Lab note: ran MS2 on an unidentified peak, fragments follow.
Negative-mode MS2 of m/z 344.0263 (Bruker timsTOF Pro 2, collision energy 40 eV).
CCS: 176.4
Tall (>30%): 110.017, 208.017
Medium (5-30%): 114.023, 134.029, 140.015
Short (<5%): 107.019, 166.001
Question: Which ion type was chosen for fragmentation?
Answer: [M-H]-
Question: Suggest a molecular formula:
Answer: C14H8FN5O3S
Question: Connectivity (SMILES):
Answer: O=C(Nc1nnc(-c2ccccn2)s1)c1ccc(F)cc1[N+](=O)[O-]
